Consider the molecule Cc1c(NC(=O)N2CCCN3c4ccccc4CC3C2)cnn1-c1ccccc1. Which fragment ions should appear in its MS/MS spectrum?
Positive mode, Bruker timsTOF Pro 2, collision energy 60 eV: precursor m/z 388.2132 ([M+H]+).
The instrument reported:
130.066=74 [C9H8N+] 144.080=69 [C10H10N+] 145.077=58 [C9H9N2+] 146.094=41 157.075=68 [C10H9N2+] 172.087=38 [C10H10N3+] 200.082=100 [C11H10N3O+]
